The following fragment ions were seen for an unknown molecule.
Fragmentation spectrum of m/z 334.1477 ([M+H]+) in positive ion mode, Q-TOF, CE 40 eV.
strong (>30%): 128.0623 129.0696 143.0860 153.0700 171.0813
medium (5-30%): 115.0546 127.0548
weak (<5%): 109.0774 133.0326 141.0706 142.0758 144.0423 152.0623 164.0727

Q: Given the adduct [M+H]+, what is the neutral mass? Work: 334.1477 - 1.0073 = 333.1404 Da.
Mass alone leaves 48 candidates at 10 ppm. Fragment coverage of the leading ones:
C16H17F2N5O +0.9 ppm, 99%
C18H23NO3S +1.7 ppm, 98%
C19H16FN5 +4.4 ppm, 99%
In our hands C18H23NO3S and C19H16FN5 covered the product ions equally; we went with C18H23NO3S (+1.7 ppm, RDBE 8).
Fragment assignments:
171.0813 C12H11O+, loss of C6H13NO2S
153.0700 C12H9+, loss of C6H15NO3S
143.0860 C11H11+, loss of C7H13NO3S
129.0696 C10H9+, loss of C8H15NO3S
128.0623 C10H8+, loss of C8H16NO3S
Cleavage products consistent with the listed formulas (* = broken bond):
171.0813 *C(=O)C1CC12CCc1ccccc12
143.0860 *C1CC12CCc1ccccc12
129.0696 *CC1(*)CCc2ccccc21
128.0623 *CC1(*)CCc2ccccc21
Conclusion: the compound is CN(CC1CCS(=O)(=O)C1)C(=O)C1CC12CCc1ccccc12, formula C18H23NO3S.
